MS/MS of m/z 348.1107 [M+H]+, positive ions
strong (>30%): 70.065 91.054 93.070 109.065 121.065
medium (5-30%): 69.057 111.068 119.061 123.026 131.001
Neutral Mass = 347.1037
Candidate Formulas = C17H18ClN3O3 (-0.7 ppm), C14H21NO7S (-1.3 ppm), C12H19Cl2N7O (+1.8 ppm), C13H16F3N5OS (+1.9 ppm); 34 CHNOPSFCl formulas within 5 ppm
Formula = C17H18ClN3O3
Precursor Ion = C17H19ClN3O3+
Fragments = 131.001 C4H4ClN2O+; 121.065 C8H9O+; 119.061 C7H7N2+; 111.068 C6H9NO+; 109.065 C7H9O+; 93.070 C7H9+; 91.054 C7H7+; 70.065 C4H8N+
Smiles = Cc1ccccc1OCC(=O)N1CCC(Oc2ncc(Cl)cn2)C1
Instrument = Orbitrap ID-X
Collision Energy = 60% (normalized)
